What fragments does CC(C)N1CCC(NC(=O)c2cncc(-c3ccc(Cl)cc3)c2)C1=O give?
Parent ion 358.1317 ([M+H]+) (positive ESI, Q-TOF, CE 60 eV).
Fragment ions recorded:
1) 188.0269 = 100%
2) 153.0582 = 76%
3) 161.0163 = 39%
4) 152.0507 = 38%
5) 126.0470 = 19%
6) 162.0127 = 16%
7) 125.0394 = 7%
8) 84.0453 = 6%
9) 259.0638 = 6%
10) 244.0409 = 6%
11) 218.0372 = 5%
12) 232.0539 = 5%
13) 216.0220 = 4%
14) 215.0394 = 4%
15) 180.0564 = 4%
16) 214.0424 = 4%
17) 155.0725 = 2%
18) 216.0450 = 2%
19) 128.0639 = 2%
Ion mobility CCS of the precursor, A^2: 198.2
